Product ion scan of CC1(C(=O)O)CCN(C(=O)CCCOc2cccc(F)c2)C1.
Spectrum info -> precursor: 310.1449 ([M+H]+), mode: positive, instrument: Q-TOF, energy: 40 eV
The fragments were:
mz = [84.0820, 110.0605, 112.0764, 128.0715, 130.0873, 156.0663, 198.1133]
h = [325, 41, 92, 190, 64, 40, 1000]
